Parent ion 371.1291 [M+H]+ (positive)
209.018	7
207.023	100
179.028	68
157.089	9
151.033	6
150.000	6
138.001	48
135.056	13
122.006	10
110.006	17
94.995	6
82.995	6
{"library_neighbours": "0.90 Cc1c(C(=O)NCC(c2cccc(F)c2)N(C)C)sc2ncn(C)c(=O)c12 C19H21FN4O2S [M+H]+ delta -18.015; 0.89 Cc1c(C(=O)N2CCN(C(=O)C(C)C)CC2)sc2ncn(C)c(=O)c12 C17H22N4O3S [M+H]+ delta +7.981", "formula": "C17H18N6O2S", "groups": "amide, piperazine, thiophene, pyrimidine", "smiles": "Cc1c(C(=O)N2CCN(c3cnccn3)CC2)sc2ncn(C)c(=O)c12", "name": "3,5-dimethyl-6-[4-(pyrazin-2-yl)piperazine-1-carbonyl]-3H,4H-thieno[2,3-d]pyrimidin-4-one", "instrument": "Bruker timsTOF Pro 2", "collision_energy": "60 eV", "ccs": "185.5"}
